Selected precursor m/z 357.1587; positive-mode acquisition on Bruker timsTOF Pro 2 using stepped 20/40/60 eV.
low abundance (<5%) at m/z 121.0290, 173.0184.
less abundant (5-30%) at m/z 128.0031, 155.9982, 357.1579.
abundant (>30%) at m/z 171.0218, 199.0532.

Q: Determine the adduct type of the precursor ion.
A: [M+H]+
Q: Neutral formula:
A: C17H25ClN2O4
Q: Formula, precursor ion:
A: C17H26ClN2O4+
Q: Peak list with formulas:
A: 155.9982 C7H5ClO2+, 128.0031 C6H5ClO+, 121.0290 C7H5O2+
Q: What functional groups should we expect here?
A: amide, alcohol, methoxy, tertiary amine, benzene ring, piperidine, aryl chloride
Q: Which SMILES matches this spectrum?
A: CCOc1c(Cl)cc(CN2CCCC(O)(CC(N)=O)C2)cc1OC
Q: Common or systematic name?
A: 2-{1-[(3-chloro-4-ethoxy-5-methoxyphenyl)methyl]-3-hydroxypiperidin-3-yl}acetamide
